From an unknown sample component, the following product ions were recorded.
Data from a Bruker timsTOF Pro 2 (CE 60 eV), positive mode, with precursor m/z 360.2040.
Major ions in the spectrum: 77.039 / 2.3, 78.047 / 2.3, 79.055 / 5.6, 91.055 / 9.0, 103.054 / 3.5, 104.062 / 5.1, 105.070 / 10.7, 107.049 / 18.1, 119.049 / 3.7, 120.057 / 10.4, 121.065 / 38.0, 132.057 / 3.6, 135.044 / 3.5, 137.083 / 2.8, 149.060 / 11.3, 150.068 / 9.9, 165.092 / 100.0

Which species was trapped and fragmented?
[M+H]+
Deduce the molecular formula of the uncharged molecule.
C18H25N5O3
Present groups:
amide; methoxy; secondary amine; benzene ring
Compound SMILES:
COc1cc(C)c(CN(C)C(=O)C2Cn3c(C)nnc3CN2)cc1OC
Library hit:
N-[(4,5-dimethoxy-2-methylphenyl)methyl]-N,3-dimethyl-5H,6H,7H,8H-[1,2,4]triazolo[4,3-a]pyrazine-6-carboxamide
